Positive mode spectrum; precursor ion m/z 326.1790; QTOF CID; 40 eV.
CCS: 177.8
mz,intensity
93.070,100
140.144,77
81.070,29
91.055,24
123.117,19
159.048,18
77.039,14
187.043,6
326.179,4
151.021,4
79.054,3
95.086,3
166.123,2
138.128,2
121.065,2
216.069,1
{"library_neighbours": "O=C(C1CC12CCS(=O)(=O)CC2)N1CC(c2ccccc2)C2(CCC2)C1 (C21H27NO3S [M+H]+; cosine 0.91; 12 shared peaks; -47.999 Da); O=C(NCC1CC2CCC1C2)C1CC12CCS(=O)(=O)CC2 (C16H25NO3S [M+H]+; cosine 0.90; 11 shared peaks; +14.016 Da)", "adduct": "[M+H]+", "neutral_mass": "325.1712", "formula": "C17H27NO3S", "smiles": "C1CCCC1C1CCCN1C(=O)C1CC12CCS(=O)(=O)CC2", "name": "1-(2-cyclopentylpyrrolidine-1-carbonyl)-6lambda6-thiaspiro[2.5]octane-6,6-dione"}
